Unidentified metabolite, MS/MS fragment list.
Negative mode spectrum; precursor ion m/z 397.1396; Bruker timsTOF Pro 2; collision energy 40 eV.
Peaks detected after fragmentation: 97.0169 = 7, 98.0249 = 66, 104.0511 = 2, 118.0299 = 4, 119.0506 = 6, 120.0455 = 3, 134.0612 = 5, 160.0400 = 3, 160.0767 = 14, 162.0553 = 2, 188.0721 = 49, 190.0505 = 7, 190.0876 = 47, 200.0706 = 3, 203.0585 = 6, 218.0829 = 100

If [M-H]- is correct, the neutral compound is 397.1396 + 1.0073 = 398.1469 Da.
Entry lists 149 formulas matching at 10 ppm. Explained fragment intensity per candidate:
C16H23ClN6O4 -0.1 ppm, 100%
C15H23N6O5P +0.3 ppm, 100%
C14H19FN8O5 +1.6 ppm, 100%
C21H22N2O6 -2.3 ppm, 100%
C17H18F4N6O -2.4 ppm, 100%
Tied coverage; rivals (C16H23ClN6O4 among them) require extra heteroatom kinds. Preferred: C21H22N2O6, -2.3 ppm, RDBE 12.
Interpretation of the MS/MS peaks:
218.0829 C12H12NO3-, loss of C9H9NO3
190.0876 C11H12NO2-, loss of C10H9NO4
190.0505 C10H8NO3-, loss of C11H13NO3
188.0721 C11H10NO2-, loss of C10H11NO4
160.0767 C10H10NO-, loss of C11H11NO5
134.0612 C8H8NO-, loss of C13H13NO5
119.0506 C8H7O-, loss of C13H14N2O5
98.0249 C4H4NO2-, loss of C17H17NO4
97.0169 C4H3NO2-, loss of C17H18NO4
Each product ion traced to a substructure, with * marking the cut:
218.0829 *C(=O)C1CC(=O)N(c2ccc(OC)cc2)C1
190.0876 *C1CC(=O)N(c2ccc(OC)cc2)C1
190.0505 *C(=O)NCc1ccc(OC)c(C(*)=O)c1
188.0721 *C1CC(=O)N(c2ccc(OC)cc2)C1
Which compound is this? 2-methoxy-5-({[1-(4-methoxyphenyl)-5-oxopyrrolidin-3-yl]formamido}methyl)benzoic acid, C21H22N2O6, SMILES COc1ccc(N2CC(C(=O)NCc3ccc(OC)c(C(=O)O)c3)CC2=O)cc1.
